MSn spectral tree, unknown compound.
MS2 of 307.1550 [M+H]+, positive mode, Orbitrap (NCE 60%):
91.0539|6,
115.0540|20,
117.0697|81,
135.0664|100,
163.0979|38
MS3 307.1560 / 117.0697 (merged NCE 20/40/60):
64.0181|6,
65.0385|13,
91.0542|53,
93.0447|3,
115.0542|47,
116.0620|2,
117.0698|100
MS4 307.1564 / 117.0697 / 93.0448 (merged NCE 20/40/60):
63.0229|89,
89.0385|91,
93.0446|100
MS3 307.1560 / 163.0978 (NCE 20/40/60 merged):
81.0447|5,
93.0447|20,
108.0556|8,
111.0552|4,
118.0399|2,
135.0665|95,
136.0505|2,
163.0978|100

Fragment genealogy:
C18H19N4O+, minus C9H10N4O gives C9H9+
C18H19N4O+, minus C10H8O gives C8H11N4+
{"formula": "C18H18N4O", "smiles": "CCn1c(NC(=O)C2Cc3ccccc3C2)nc2cccnc21"}
